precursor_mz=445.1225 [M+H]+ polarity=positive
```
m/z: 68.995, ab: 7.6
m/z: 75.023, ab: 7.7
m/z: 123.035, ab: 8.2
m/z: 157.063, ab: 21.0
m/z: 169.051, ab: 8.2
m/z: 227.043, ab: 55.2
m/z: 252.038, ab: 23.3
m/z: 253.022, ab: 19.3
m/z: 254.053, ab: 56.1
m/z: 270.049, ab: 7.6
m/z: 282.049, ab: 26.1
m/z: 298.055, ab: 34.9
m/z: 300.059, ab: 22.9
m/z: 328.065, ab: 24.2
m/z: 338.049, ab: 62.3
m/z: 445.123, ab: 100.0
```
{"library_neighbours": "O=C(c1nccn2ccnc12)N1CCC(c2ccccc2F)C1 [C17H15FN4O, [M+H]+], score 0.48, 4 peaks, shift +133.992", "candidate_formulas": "C10H28Cl2FN8O2PS (-0.5 ppm), C18H17F5N6S (-0.8 ppm), C20H15F3N6O3 (-1.2 ppm), C16H26ClF5O4S (-1.9 ppm), C19H21N6O3PS (+4.2 ppm); 157 CHNOPSFCl formulas within 5 ppm", "formula": "C20H15F3N6O3", "fragments": "338.049 C13H7F3N5O3+, 298.055 C11H7F3N5O2+, 75.023 C6H3+", "groups": "amide, benzene ring, pyrimidine, trifluoromethyl", "smiles": "CN(C(=O)Cn1cnc2c(nnn2-c2ccc(OC(F)(F)F)cc2)c1=O)c1ccccc1", "instrument": "Orbitrap ID-X, MSn scans merged into one pseudo-MS2", "collision_energy": "merged NCE 20/30/40/45/60"}
